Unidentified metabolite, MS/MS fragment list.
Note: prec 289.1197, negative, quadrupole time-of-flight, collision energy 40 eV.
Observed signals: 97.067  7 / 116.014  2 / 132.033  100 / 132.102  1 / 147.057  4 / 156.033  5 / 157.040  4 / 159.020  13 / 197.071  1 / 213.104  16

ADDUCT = [M-H]-
NEUTRAL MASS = 290.1267
PRECURSOR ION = C15H17N2O4-
FRAGMENTS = 213.104 C13H13N2O-, 159.020 C8H3N2O2-, 157.040 C9H5N2O-, 156.033 C9H4N2O-, 147.057 C8H7N2O-, 132.033 C7H4N2O-, 97.067 C6H9O-
FORMULA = C15H18N2O4
RDBE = 8
GROUPS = carboxylic acid, amide, methoxy, nitrile, benzene ring
SMILES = COc1ccc(C#N)cc1NC(=O)CC(C)(C)CC(=O)O
